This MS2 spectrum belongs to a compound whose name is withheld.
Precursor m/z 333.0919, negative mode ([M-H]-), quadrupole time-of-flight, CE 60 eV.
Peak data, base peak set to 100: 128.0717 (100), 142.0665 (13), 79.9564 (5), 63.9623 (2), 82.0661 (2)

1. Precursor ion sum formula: C16H17N2O4S-
2. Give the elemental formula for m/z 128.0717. C6H10NO2-
3. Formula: C16H18N2O4S
4. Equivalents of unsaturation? 9
5. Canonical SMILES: CC1(C(=O)O)CCCN1S(=O)(=O)Cc1cccc2cccnc12
